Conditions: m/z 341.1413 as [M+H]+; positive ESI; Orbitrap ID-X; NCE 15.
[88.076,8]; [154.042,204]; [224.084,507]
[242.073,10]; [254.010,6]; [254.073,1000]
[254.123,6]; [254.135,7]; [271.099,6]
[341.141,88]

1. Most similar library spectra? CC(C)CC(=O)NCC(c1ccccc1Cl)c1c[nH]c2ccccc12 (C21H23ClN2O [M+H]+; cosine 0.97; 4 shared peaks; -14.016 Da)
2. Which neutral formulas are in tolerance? C11H22F5N2O2P (+0.3 ppm), C20H21ClN2O (-0.6 ppm), C9H19F2N8O2P (+1.1 ppm); 29 CHNOPSFCl formulas within 5 ppm
3. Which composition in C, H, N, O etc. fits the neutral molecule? C20H21ClN2O
4. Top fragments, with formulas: 254.073 C16H13ClN+, 224.084 C12H15ClNO+, 154.042 C8H9ClN+
5. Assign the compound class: Indoles and derivatives / Indoles
6. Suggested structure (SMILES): CC(C)C(=O)NCC(c1ccccc1Cl)c1c[nH]c2ccccc12
